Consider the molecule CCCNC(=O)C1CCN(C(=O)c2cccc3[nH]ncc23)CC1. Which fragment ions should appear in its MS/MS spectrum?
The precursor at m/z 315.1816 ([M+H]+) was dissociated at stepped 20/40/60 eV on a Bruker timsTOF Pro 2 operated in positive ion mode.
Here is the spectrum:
{"ions": {"145.0402": [100, "C8H5N2O+"], "117.0451": [60, "C7H5N2+"], "315.1820": [32, "C17H23N4O2+"], "90.0340": [22, "C6H4N+"], "110.0968": [6, "C7H12N+"], "153.1391": [5, "C9H17N2+"], "256.1082": [4, "C14H14N3O2+"], "228.1138": [2, "C13H14N3O+"]}}
CCS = 178.7
